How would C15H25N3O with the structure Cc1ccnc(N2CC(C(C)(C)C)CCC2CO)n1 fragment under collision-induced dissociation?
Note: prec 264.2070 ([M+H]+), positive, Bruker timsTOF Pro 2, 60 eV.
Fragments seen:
[80.0502]=16 [93.0453]=100 [110.0718]=63 [122.0720]=50 [134.0717]=89 [147.0795]=18 [148.0875]=55 [160.0872]=21
Ion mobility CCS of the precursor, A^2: 164.6
